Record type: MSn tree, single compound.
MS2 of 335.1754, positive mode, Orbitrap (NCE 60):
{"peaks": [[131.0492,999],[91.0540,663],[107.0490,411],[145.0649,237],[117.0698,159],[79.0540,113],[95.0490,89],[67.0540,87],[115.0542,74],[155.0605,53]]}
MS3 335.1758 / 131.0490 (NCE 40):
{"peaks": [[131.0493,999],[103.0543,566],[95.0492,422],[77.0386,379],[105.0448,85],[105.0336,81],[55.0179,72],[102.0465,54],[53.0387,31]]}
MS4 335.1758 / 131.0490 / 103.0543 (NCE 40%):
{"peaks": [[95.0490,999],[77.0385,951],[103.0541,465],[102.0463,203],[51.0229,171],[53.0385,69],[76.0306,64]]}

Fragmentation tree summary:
C21H23N2O2+, minus C12H16N2O gives C9H7O+, minus CO gives C8H7+
Question: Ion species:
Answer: [M+H]+
Question: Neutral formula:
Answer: C21H22N2O2
Question: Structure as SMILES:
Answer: N#Cc1ccc(OCCNC2CC3(CCC3)Oc3ccccc32)cc1
